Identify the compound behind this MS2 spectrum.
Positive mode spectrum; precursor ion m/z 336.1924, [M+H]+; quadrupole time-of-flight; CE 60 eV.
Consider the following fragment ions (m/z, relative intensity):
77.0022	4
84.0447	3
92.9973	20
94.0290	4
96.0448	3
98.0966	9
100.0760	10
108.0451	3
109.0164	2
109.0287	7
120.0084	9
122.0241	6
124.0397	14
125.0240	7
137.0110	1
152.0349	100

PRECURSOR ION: C17H26N3O4+
FRAGMENTS: 152.0349 C7H6NO3+, 124.0397 C6H6NO2+, 100.0760 C5H10NO+, 98.0966 C6H12N+, 92.9973 C5HO2+
DIAGNOSTIC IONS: 100.0760 = methylene-morpholinium
FORMULA: C17H25N3O4
RDBE: 7
GROUPS: amide, methoxy, tertiary amine, pyridine, piperidine, morpholine
SMILES: c1(=O)cc(OC)c(C(=O)N2CCCC(CN3CCOCC3)C2)c[nH]1
NAME: 4-methoxy-5-[(3R)-3-[(morpholin-4-yl)methyl]piperidine-1-carbonyl]-1,2-dihydropyridin-2-one
